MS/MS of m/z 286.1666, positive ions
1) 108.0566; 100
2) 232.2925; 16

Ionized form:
[M+H]+
Possible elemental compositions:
C15H19N5O (+1.3 ppm), C11H24FNO6 (+2.0 ppm), C14H24ClN3O (-5.1 ppm), C14H23NO5 (+6.0 ppm), C9H21F2N5O3 (-6.7 ppm); 15 CHNOPSFCl formulas within 10 ppm
Neutral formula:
C15H19N5O
Give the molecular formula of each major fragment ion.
108.0566 C5H6N3+
Canonical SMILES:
Cc1ccnc(CNc2nccc(N3CCOCC3)n2)c1
Which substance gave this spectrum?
N-[(4-methylpyridin-2-yl)methyl]-4-(morpholin-4-yl)pyrimidin-2-amine
Which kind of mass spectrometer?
Bruker timsTOF Pro 2
Energy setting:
60 eV
Collision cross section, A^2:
167.8
